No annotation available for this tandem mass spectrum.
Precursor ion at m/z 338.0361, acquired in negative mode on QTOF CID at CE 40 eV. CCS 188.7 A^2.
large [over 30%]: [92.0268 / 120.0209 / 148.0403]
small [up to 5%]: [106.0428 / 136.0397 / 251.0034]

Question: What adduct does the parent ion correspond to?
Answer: [M-H]-
Question: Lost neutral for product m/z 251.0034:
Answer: C3H5NO2
Question: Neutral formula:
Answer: C16H15Cl2NO3
Question: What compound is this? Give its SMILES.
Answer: O=C(NCCO)c1ccc(OCc2ccc(Cl)c(Cl)c2)cc1
Question: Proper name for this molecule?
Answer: 4-[(3,4-dichlorophenyl)methoxy]-N-(2-hydroxyethyl)benzamide
